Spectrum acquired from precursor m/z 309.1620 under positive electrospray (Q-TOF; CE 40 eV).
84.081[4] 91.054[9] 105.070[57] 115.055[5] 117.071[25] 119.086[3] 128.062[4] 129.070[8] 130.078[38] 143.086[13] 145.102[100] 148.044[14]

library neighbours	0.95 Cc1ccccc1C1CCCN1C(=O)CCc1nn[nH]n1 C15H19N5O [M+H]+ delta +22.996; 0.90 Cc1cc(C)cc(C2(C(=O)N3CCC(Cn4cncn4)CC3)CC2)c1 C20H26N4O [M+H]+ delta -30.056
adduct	[M+H]+
formula	C16H24N2O2S
groups	secondary amine; sulfonamide; benzene ring
smiles	Cc1ccc(C(NCCN2CCCS2(=O)=O)C2CC2)cc1
